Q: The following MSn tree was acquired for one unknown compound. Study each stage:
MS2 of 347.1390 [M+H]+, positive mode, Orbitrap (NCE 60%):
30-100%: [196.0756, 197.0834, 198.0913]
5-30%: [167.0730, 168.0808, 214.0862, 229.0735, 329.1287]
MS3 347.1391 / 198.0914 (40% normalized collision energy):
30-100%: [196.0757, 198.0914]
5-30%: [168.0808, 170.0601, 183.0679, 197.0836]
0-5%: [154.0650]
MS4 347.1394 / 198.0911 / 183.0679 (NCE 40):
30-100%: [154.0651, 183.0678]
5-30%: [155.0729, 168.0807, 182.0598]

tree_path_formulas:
C21H19N2O3+, minus C8H7NO2 gives C13H12NO+, minus CH3 gives C12H9NO+
Q: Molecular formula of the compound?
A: C21H18N2O3
Q: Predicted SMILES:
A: Cc1cccc(O)c1NC(=O)c1cncc(-c2ccc3c(c2)CCO3)c1
